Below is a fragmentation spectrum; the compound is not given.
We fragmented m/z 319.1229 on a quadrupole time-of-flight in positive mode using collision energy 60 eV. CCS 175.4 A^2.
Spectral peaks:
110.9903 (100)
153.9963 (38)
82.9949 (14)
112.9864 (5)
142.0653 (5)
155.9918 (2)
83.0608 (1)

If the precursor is [M+H]+, then M = 319.1229 - 1.0073 = 318.1156 Da.
The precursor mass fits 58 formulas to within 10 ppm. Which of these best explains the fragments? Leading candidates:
C12H19FN4O3S -1.8 ppm, 97%
C15H18N4O2S +1.8 ppm, 97%
C12H16F2N4O4 +5.2 ppm, 97%
NOTE: C15H18N4O2S and C12H16F2N4O4 tie on coverage -> reporting C15H18N4O2S (+1.8 ppm, RDBE 9)
The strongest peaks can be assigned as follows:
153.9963 C6H4NO2S+, loss of C9H15N3
110.9903 C5H3OS+, loss of C10H16N4O
82.9949 C4H3S+, loss of C11H16N4O2
Explained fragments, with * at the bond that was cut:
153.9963 *C(=O)c1ccc(C(N)=O)s1
82.9949 *c1ccc(*)s1
What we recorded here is 5-[3-(4-methyl-1H-pyrazol-1-yl)piperidine-1-carbonyl]thiophene-2-carboxamide, with formula C15H18N4O2S and SMILES Cc1cnn(C2CCCN(C(=O)c3ccc(C(N)=O)s3)C2)c1.
